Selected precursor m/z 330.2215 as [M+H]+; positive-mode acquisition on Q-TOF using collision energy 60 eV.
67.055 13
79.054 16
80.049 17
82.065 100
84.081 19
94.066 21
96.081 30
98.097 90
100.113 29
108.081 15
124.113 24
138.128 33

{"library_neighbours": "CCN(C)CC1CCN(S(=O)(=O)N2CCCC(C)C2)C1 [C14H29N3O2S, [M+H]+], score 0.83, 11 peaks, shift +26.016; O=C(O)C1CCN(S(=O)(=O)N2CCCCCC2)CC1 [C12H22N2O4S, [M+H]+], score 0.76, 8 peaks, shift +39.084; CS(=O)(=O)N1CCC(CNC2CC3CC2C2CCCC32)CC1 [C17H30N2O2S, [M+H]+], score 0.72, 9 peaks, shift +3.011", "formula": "C16H31N3O2S", "fragments": "138.128 C9H16N+, 100.113 C6H14N+, 98.097 C6H12N+, 96.081 C6H10N+, 82.065 C5H8N+", "smiles": "CC1CCN(S(=O)(=O)N2CCC(C3NCC3(C)C)CC2)CC1"}
